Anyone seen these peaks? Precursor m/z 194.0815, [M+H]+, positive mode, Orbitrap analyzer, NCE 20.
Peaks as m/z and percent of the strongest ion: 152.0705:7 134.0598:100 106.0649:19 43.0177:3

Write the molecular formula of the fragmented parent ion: C10H12NO3+
Proposed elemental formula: C10H11NO3
Connectivity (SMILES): CC(=O)Nc1ccccc1CC(=O)O
What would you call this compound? 2-(2-acetamidophenyl)acetic acid
